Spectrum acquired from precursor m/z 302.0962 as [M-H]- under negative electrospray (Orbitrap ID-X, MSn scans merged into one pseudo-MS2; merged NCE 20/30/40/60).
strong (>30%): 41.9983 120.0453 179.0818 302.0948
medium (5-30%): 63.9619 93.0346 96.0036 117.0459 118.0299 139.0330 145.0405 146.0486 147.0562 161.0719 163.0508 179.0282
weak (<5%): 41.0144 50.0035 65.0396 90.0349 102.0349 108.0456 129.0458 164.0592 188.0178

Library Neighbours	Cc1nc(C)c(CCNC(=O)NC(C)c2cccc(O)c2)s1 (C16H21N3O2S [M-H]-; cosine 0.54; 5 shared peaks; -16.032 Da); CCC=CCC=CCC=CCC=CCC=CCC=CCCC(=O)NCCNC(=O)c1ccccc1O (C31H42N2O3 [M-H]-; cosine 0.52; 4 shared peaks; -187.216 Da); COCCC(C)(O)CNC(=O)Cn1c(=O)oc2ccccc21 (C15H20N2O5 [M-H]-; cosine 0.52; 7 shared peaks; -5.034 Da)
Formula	C15H17N3O2S
Smiles	c1ccc(NCC(=O)NN=Cc2sccc2C)c(OC)c1
